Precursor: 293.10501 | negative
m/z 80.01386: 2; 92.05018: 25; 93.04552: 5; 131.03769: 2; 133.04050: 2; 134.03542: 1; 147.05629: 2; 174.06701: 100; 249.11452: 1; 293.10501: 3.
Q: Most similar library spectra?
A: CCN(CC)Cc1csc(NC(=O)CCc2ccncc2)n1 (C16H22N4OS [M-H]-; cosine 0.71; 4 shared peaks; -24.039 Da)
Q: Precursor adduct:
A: [M-H]-
Q: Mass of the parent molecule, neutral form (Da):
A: 294.1117
Q: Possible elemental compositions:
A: C8H16ClFN8O (+1.1 ppm), C16H14N4O2 (+2.1 ppm), C16H22OS2 (+3.7 ppm), C15H19ClN2O2 (-4.1 ppm), C8H18N6O4S (+4.3 ppm); 19 CHNOPSFCl formulas within 5 ppm
Q: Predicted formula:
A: C16H14N4O2
Q: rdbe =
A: 12
Q: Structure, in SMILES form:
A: Cc1[nH]n(-c2ccccn2)c(=O)c1C(=O)Nc1ccccc1
Q: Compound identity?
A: DMT1 blocker 1
Q: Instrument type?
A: Orbitrap ID-X
Q: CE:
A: NCE 45
